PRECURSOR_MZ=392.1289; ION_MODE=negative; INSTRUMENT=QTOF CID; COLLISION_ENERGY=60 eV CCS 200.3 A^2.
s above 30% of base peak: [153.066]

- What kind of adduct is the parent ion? [M-H]-
- Formulas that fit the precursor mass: C18H29ClFNOS2 (-0.3 ppm), C18H23N3O5S (+0.9 ppm), C13H21ClFN7O4 (+8.7 ppm); 131 CHNOPSFCl formulas within 10 ppm
- Molecular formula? C18H23N3O5S
- Annotation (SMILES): CS(=O)(=O)c1cccc(NC(=O)CCCN2C(=O)NC3(CCCC3)C2=O)c1
